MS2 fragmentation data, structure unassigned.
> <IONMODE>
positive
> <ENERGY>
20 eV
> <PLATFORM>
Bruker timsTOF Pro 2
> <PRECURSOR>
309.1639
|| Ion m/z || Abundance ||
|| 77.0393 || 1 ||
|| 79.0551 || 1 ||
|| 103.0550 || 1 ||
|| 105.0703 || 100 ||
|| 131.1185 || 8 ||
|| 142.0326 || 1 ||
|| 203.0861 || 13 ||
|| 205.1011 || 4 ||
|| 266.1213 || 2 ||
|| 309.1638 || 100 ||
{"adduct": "[M+H]+", "formula": "C16H24N2O2S", "groups": "amide, alcohol, tertiary amine, thioether, benzene ring, piperazine", "smiles": "Cc1ccc(CSCC(=O)N2CCN(CCO)CC2)cc1"}
